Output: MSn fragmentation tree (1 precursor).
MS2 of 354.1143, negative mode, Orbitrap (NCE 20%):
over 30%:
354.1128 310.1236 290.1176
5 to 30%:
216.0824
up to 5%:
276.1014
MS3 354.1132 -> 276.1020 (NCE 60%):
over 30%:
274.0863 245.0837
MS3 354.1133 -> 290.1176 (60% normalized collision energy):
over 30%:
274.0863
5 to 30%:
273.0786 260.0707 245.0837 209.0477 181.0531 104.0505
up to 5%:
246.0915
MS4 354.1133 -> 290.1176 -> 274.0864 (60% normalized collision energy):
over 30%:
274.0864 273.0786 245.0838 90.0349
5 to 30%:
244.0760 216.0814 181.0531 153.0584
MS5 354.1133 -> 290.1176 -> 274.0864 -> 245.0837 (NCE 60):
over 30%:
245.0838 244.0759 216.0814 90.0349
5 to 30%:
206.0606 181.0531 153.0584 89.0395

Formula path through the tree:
C20H17FNO4- -(C2H3FO2)-> C18H14NO2-
C20H17FNO4- -(CHFO2)-> C19H16NO2- -(CH4)-> C18H12NO2- -(CHO)-> C17H11NO-
{"adduct": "[M-H]-", "formula": "C20H18FNO4", "class": "Benzene and substituted derivatives / Biphenyls and derivatives", "smiles": "COc1cccc(-c2ccc(NC(=O)C3=C(C(=O)O)CCC3)c(F)c2)c1", "name": "Vidofludimus"}
